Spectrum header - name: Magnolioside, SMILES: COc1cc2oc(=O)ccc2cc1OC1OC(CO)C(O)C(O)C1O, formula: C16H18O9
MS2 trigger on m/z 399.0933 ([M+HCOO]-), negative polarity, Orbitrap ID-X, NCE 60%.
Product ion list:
Dominant, > 30 %: 44.9978 [CHO2-] / 176.0110 [C9H4O4-]. Intermediate, 5–30 %: 104.0264 / 148.0162 [C8H4O3-] / 191.0343 [C10H7O4-]. Minor, ≤ 5 %: 177.0188 [C9H5O4-].
